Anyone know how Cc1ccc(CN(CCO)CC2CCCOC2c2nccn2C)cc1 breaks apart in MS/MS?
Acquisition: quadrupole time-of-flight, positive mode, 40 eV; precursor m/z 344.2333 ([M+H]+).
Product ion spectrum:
77.0386 -- 3 [C6H5+]; 79.0544 -- 4 [C6H7+]; 101.1080 -- 6; 103.0544 -- 3 [C8H7+]; 105.0702 -- 100 [C8H9+]; 111.0557 -- 7 [C5H7N2O+]; 167.1185 -- 14 [C9H15N2O+]; 179.1186 -- 60 [C10H15N2O+]; 187.1231 -- 3; 191.0123 -- 87; 248.0698 -- 13; 271.1809 -- 10 [C17H23N2O+]
CCS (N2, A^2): 180.7
